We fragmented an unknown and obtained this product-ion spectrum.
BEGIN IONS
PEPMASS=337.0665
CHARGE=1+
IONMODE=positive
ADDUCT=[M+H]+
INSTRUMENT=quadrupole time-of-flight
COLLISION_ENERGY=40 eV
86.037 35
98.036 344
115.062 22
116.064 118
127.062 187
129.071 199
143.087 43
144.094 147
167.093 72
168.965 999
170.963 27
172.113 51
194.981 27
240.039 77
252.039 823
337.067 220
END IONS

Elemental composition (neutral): C14H17BrN4O. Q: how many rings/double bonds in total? 8. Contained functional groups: tertiary amine, benzene ring, pyrrolidine, aryl bromide. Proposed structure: O=c1nc(CN2CCCC2Cc2ccc(Br)cc2)[nH][nH]1. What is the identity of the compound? 5-({2-[(4-bromophenyl)methyl]pyrrolidin-1-yl}methyl)-2,3-dihydro-1H-1,2,4-triazol-3-one.
